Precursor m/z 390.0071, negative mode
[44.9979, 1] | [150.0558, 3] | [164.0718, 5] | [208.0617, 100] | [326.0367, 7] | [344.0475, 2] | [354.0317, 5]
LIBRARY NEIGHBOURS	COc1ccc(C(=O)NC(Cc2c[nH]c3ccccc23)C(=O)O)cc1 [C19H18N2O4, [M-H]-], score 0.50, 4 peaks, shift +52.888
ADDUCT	[M+Cl]-
FORMULA	C16H15Cl2NO4
PRECURSOR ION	C16H15Cl3NO4-
FRAGMENTS	354.0317 C16H14Cl2NO4-; 326.0367 C15H14Cl2NO3-; 208.0617 C10H10NO4-; 164.0718 C9H10NO2-; 150.0558 C8H8NO2-
NEUTRAL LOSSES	ClH (hydrogen chloride) to 354.0317
SMILES	COC(=O)C1=C(C)NC(C)=C(C(=O)O)C1c1cccc(Cl)c1Cl
INSTRUMENT	Orbitrap ID-X
COLLISION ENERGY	20% (normalized)
